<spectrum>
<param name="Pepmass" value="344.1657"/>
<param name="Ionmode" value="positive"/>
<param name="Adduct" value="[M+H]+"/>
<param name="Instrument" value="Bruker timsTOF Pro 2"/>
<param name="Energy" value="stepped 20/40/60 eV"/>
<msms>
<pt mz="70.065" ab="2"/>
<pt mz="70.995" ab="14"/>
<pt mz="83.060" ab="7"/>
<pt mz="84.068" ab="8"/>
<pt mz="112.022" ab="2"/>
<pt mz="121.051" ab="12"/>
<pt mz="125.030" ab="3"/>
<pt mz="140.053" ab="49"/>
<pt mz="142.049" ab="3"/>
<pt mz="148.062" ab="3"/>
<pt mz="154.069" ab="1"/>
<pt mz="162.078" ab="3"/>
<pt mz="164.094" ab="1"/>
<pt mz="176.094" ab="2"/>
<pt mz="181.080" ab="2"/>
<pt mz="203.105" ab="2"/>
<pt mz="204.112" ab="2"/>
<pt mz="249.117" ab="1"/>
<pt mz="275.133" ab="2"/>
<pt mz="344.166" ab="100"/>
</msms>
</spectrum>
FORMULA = C16H21N7S
GROUPS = tertiary amine; aniline nitrogen; piperazine; thiazole
SMILES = CCCc1nc(CN2CCN(c3ccc4nncn4n3)CC2)cs1
